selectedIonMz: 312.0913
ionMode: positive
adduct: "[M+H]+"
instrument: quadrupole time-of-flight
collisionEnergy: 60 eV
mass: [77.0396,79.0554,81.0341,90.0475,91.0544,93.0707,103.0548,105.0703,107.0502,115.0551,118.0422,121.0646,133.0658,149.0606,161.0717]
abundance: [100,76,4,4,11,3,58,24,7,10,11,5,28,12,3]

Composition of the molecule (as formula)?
C14H17NO5S
Title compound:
3-(2-methyl-2,3-dihydro-1-benzofuran-5-sulfonamido)cyclobutane-1-carboxylic acid
Elucidated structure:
CC1Cc2cc(S(=O)(=O)NC3CC(C(=O)O)C3)ccc2O1
